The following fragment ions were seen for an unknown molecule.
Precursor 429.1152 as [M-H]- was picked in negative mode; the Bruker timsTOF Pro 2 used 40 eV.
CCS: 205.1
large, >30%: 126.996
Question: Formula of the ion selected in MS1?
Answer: C21H22ClN4O2S-
Question: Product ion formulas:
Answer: 126.996 C6H4ClO-
Question: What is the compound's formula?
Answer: C21H23ClN4O2S
Question: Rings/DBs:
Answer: 12
Question: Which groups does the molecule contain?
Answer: amide; benzene ring; piperidine; thiophene; pyrimidine; aryl chloride
Question: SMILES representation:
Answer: CC(CNC(=O)C1CCCN(c2ncnc3sccc23)C1)Oc1ccc(Cl)cc1
